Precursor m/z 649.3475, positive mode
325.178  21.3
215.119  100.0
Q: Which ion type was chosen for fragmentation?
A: [2M+H]+
Q: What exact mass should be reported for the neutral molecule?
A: 324.1699
Q: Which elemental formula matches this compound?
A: C17H20N6O
Q: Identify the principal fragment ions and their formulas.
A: 325.178 C17H21N6O+; 215.119 C13H15N2O+
Q: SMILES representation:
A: CC(c1nnnn1C1CC1)N1CCOC(c2cccc(C#N)c2)C1
Q: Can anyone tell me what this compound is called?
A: 3-{4-[1-(1-cyclopropyl-1H-1,2,3,4-tetrazol-5-yl)ethyl]morpholin-2-yl}benzonitrile
Q: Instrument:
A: Bruker timsTOF Pro 2
Q: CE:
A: stepped 20/40/60 eV
Q: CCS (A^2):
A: 237.9
